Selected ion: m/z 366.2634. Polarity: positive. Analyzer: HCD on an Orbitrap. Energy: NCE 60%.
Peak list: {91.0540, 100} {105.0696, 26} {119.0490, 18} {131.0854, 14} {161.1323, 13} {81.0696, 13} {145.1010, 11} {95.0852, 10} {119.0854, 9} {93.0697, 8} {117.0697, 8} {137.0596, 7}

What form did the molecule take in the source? [M+NH4]+. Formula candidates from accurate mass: C19H34F2OS (-0.8 ppm), C16H33ClN4O2 (+1.1 ppm), C21H32O4 (-1.4 ppm), C12H26F2N10 (-4.1 ppm), C14H29F5N4 (-4.8 ppm); 10 CHNOPSFCl formulas within 5 ppm. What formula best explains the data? C21H32O4. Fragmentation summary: 119.0490 C8H7O+, 105.0696 C8H9+, 91.0540 C7H7+. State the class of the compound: Prenol lipids / Sesquiterpenoids. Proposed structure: C=C(C(=O)O)C1CC(OC(=O)CC(C)CC)C2(C)CCCC(=C)C2C1.
